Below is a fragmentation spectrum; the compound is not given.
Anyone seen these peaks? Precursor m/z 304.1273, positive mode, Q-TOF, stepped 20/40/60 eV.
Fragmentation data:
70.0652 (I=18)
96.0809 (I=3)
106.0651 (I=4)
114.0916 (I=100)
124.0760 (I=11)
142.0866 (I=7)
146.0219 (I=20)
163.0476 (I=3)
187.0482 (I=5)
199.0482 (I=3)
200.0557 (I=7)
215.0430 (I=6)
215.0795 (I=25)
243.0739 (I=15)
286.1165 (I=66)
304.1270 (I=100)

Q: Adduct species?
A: [M+H]+
Q: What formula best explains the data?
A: C13H16F3N3O2
Q: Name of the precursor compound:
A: 1-(2-hydroxyethyl)-3-{[5-(trifluoromethyl)pyridin-2-yl]amino}piperidin-2-one
Q: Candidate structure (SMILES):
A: O=C1C(Nc2ccc(C(F)(F)F)cn2)CCCN1CCO
